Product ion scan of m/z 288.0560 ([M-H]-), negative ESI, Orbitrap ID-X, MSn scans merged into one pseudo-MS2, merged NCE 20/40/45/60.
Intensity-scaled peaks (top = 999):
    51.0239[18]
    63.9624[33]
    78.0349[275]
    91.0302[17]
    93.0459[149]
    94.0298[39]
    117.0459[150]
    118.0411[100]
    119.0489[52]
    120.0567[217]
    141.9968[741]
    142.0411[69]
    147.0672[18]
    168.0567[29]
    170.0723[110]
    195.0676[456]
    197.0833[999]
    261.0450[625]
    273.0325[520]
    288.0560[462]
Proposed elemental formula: C12H11N5O2S
Note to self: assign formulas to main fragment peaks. 273.0325 C11H7N5O2S-; 141.9968 C5H4NO2S-; 120.0567 C6H6N3-; 117.0459 C7H5N2-; 78.0349 C5H4N-
From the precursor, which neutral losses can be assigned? CH3 (a methyl radical) to 273.0325
What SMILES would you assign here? Cc1cnn2cc(NS(=O)(=O)c3cccnc3)cnc12
